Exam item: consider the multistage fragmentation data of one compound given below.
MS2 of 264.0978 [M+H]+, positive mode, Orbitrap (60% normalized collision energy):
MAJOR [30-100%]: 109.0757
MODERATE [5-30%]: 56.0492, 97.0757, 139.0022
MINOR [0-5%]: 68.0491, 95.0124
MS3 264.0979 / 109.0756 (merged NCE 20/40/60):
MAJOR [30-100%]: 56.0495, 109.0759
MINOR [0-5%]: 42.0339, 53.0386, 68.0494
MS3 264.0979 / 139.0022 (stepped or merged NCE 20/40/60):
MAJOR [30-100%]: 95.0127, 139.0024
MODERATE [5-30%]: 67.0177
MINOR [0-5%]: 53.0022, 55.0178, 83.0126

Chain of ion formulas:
C12H14N3O4+, minus C6H5NO4 gives C6H9N2+
C12H14N3O4+, minus C6H11N3 gives C6H3O4+
{"formula": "C12H13N3O4", "smiles": "Cc1c(CNC(=O)c2ccc(C(=O)O)o2)cnn1C"}
